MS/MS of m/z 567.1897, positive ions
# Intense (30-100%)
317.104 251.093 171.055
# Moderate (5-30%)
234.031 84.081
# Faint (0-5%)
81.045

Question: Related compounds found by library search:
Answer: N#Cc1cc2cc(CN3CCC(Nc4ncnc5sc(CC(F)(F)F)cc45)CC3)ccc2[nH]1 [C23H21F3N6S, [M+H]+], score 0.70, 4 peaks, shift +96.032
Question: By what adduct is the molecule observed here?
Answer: [M+H]+
Question: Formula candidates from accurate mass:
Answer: C27H25F3N8OS (0.0 ppm), C25H28F2N4O9 (0.0 ppm), C21H33ClF2N8O2S2 (0.0 ppm), C24H31F4N2O7P (+3.4 ppm), C28H28ClFN6O4 (-3.6 ppm); 336 CHNOPSFCl formulas within 5 ppm
Question: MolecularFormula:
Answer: C27H25F3N8OS
Question: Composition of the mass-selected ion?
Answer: C27H26F3N8OS+
Question: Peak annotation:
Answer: 317.104 C13H16F3N4S+, 251.093 C14H11N4O+, 234.031 C8H7F3N3S+, 171.055 C10H7N2O+, 84.081 C5H10N+
Question: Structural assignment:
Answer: N#Cc1cc2cc(CN3CCC(Nc4ncnc5sc(CC(F)(F)F)cc45)CC3)c(O)cc2n1Cc1cn[nH]c1
Question: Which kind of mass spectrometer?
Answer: Orbitrap ID-X
Question: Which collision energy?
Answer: 30% (normalized)
